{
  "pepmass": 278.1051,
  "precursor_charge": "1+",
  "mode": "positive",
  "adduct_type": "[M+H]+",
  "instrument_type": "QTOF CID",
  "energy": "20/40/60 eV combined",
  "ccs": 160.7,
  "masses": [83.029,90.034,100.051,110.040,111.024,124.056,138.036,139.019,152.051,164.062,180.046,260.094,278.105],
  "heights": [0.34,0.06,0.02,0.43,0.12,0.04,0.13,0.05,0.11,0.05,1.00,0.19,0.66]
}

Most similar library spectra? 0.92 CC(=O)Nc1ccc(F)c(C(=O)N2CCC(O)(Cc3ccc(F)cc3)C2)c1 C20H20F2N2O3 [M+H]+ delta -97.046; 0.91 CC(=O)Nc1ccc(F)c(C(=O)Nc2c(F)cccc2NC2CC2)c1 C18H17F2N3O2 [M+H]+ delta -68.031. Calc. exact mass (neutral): 277.0975. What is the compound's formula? C12H12FN5O2. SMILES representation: Cn1ncnc1NC(=O)c1cc(NC(C)=O)ccc1F.
